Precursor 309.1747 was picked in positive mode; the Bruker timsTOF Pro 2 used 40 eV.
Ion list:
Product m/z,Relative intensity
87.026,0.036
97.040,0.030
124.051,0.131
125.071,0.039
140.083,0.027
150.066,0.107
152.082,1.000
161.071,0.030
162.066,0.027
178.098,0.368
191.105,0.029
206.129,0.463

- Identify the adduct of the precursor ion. [M+H]+
- What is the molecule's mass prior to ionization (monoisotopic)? 308.1671
- Exercise: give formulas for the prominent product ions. 206.129 C11H16N3O+, 178.098 C9H12N3O+, 152.082 C7H10N3O+, 150.066 C7H8N3O+, 124.051 C5H6N3O+
- State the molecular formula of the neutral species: C15H24N4OS
- DBE: 6
- Detected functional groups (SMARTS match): secondary amine; aniline nitrogen; thioether; piperidine
- SMILES: n1(CC)ccnc(N2CCC(NC3CCSC3)CC2)c1=O
